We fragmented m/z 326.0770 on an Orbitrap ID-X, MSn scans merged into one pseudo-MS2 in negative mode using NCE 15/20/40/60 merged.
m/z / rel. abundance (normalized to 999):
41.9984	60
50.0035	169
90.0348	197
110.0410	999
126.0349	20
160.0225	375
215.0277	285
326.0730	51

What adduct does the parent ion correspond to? [M-H]-. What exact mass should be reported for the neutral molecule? 327.0842. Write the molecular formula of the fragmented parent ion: C17H13FN3OS-. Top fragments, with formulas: 215.0277 C11H7N2OS-; 160.0225 C9H6NS-; 110.0410 C6H5FN-; 90.0348 C6H4N-; 41.9984 CNO-. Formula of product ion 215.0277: C11H7N2OS-. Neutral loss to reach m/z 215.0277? C6H6FN. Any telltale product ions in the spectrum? 41.9984 = cyanate. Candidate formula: C17H14FN3OS. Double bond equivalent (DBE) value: 12. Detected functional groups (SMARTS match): urea, benzene ring, pyridine, thiophene, aryl fluoride. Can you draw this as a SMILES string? O=C(NCc1cccnc1-c1cccs1)Nc1ccccc1F.
